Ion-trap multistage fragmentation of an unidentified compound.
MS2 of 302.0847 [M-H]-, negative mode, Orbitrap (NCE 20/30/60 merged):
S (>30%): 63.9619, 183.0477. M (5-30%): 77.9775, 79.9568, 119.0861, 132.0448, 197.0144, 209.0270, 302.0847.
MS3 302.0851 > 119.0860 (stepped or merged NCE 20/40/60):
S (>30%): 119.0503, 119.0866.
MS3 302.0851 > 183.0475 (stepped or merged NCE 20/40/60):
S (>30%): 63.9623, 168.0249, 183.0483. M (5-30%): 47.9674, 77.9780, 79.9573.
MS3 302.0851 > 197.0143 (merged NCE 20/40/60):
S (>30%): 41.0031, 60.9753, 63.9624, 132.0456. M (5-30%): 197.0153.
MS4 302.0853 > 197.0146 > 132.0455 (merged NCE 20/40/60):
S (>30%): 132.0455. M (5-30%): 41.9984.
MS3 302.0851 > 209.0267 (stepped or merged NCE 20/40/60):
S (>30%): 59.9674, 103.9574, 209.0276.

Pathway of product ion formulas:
C16H16NO3S- -(C7H5NO)-> C9H11O2S-
C16H16NO3S- -(C8H9)-> C8H7NO3S- -(HO2S)-> C8H6NO-
C16H16NO3S- -(C6H7N)-> C10H9O3S-
- Anyone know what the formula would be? C16H17NO3S
- Tentative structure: Cc1ccc(CS(=O)(=O)CC(=O)Nc2ccccc2)cc1
